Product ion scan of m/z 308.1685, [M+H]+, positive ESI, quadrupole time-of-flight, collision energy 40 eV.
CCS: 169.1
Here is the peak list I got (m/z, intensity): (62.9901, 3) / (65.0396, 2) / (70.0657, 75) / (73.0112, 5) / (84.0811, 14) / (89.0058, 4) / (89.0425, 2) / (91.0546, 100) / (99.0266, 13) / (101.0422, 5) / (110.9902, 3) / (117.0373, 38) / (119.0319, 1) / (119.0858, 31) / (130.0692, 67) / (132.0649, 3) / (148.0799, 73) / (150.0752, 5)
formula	C17H25NO2S
precursor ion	C17H26NO2S+
smiles	CCC(CC(=O)N(C)C1CCS(=O)CC1)c1ccccc1
